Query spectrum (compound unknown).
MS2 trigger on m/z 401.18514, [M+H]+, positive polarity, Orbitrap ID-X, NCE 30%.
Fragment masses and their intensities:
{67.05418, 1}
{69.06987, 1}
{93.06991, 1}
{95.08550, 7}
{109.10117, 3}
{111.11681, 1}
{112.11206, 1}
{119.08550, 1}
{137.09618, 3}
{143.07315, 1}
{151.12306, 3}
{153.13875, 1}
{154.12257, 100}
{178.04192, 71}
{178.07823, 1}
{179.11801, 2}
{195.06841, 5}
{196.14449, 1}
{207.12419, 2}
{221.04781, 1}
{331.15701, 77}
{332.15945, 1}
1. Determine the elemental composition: C20H25ClN6O
2. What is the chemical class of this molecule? Organoheterocyclic compounds > Indoles and derivatives > Indoles
3. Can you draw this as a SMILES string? O=C(CC1(Cn2cnnn2)CCCCC1)NCCc1c[nH]c2ccc(Cl)cc12
